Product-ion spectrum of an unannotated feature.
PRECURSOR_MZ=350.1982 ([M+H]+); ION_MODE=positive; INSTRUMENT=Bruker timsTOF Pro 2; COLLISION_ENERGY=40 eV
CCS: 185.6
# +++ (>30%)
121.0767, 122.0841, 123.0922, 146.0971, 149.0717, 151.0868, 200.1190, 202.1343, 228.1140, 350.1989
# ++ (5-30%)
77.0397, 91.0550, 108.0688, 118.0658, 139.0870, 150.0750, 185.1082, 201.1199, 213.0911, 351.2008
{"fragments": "228.1140 C13H14N3O+; 149.0717 C8H9N2O+; 123.0922 C7H11N2+", "formula": "C20H23N5O", "name": "3-ethyl-N-[5-ethyl-1-(2-methylphenyl)-1H-pyrazol-4-yl]-6-methylpyridazine-4-carboxamide", "smiles": "CCc1nnc(C)cc1C(=O)Nc1cnn(-c2ccccc2C)c1CC"}
